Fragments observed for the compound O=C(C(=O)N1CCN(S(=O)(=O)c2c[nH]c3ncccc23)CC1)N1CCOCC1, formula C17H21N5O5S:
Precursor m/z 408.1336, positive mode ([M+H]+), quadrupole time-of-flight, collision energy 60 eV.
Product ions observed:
S (30-100%)	117.0447 [C7H5N2+], 133.0398 [C7H5N2O+]
M (5-30%)	70.0288 [C3H4NO+], 113.0714 [C5H9N2O+], 114.0553 [C5H8NO2+], 145.0403, 181.0077 [C7H5N2O2S+]
W (0-5%)	78.0339 [C5H4N+], 85.0759 [C4H9N2+], 90.0341
